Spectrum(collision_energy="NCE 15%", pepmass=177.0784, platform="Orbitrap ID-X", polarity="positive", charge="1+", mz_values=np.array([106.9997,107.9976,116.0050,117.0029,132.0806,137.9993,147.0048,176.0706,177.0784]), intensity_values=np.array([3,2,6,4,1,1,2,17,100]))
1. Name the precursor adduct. [M]+
2. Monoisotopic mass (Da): 177.0790
3. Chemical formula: C10H11NO2
4. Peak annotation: 176.0706 C10H10NO2+
5. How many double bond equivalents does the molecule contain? 6
6. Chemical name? 1-methylindoline-6-carboxylic acid
7. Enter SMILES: CN1CCc2ccc(C(=O)O)cc21
